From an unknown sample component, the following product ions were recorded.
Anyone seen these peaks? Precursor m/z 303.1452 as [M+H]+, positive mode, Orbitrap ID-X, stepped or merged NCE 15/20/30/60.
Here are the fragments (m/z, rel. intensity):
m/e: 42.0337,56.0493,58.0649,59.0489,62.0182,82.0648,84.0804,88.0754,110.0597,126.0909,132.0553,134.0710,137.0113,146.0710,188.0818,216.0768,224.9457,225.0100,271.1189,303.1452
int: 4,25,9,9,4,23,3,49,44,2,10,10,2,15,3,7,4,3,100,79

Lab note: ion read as [M+H]+, so M = 303.1452 - 1.0073 = 302.1379 Da.
Formula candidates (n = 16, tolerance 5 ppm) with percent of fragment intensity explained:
C15H18N4O3 +0.1 ppm, 97%
C10H19ClN8O +2.9 ppm, 88%
C9H19N8O2P +3.5 ppm, 96%
The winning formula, C15H18N4O3, shows a +0.1 ppm deviation and RDBE 9.
Given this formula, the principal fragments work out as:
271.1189 C14H15N4O2+, loss of methanol (CH4O)
110.0597 C6H8NO+, loss of C9H11N3O2
88.0754 C4H10NO+, loss of C11H9N3O2
82.0648 C5H8N+, loss of C10H11N3O3
56.0493 C3H6N+, loss of C12H13N3O3
Substructures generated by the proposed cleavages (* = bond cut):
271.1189 *CCN1CC(C(=O)Nc2ccc3[nH]ncc3c2)CC1=O
110.0597 *CCN1CC(*)CC1=O
88.0754 *CN(*)CCOC
Taken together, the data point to COCCN1CC(C(=O)Nc2ccc3[nH]ncc3c2)CC1=O (C15H18N4O3).
